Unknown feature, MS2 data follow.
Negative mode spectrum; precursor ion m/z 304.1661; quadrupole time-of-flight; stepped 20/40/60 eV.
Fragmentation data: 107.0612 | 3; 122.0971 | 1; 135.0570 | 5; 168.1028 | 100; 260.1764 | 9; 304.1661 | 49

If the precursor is [M-H]-, then M = 304.1661 + 1.0073 = 305.1734 Da.
Filtering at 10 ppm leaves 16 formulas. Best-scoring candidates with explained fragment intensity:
C10H24N7O2P +1.5 ppm, 88%
C16H23N3O3 -1.9 ppm, 95%
C9H20FN9O2 +3.2 ppm, 92%
C13H24FN3O4 -5.6 ppm, 92%
Formula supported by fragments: C16H23N3O3, -1.9 ppm, RDBE 7.
Annotated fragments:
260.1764 C15H22N3O-, loss of carbon dioxide (CO2)
168.1028 C9H14NO2-, loss of C7H8N2O
135.0570 C7H7N2O-, loss of C9H15NO2
107.0612 C6H7N2-, loss of C10H15NO3
Fragments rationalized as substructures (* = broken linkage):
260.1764 *C1CC2CCCCC2N1C(=O)Cn1nc(C)cc1C
168.1028 *N1C(C(=O)O)CC2CCCCC21
135.0570 *C(=O)Cn1nc(C)cc1C
107.0612 *Cn1nc(C)cc1C
Output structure Cc1cc(C)n(CC(=O)N2C(C(=O)O)CC3CCCCC32)n1, formula C16H23N3O3.
